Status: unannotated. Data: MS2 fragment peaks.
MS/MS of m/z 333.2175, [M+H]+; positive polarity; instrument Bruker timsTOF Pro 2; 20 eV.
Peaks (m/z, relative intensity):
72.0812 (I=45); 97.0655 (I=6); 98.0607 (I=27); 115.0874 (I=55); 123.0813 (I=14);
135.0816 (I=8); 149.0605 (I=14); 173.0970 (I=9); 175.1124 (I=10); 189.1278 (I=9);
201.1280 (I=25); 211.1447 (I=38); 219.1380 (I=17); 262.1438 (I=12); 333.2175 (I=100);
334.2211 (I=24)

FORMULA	C19H28N2O3
SMILES	C=CCN(C)C(=O)NCC1(c2cc(C)ccc2OC)CCOCC1
NAME	1-{[4-(2-methoxy-5-methylphenyl)oxan-4-yl]methyl}-3-methyl-3-(prop-2-en-1-yl)urea
